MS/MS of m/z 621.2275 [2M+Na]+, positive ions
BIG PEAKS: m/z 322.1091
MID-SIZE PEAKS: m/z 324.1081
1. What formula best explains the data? C14H21NO4S
2. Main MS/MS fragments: 322.1091 C14H21NNaO4S+
3. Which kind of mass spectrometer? Bruker timsTOF Pro 2
4. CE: 40 eV
5. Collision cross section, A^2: 251.7
